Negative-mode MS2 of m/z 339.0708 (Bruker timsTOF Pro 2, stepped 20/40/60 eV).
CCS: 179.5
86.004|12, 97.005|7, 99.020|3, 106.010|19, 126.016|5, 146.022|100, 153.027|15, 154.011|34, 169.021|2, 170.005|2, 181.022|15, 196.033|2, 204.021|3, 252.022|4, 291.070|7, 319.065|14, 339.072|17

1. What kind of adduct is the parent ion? [M-H]-
2. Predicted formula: C14H11F3N4O3
3. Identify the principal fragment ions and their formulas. 181.022 C8H3F2N2O-, 154.011 C7H2F2NO-, 153.027 C7H3F2N2-, 146.022 C6H3F3N-, 106.010 C6HFN-
4. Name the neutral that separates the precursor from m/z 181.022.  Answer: C6H7FN2O2
5. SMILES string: O=C(NCc1nc(C2CC2)no1)C(=O)Nc1ccc(F)c(F)c1F
6. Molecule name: N-[(3-cyclopropyl-1,2,4-oxadiazol-5-yl)methyl]-N'-(2,3,4-trifluorophenyl)ethanediamide
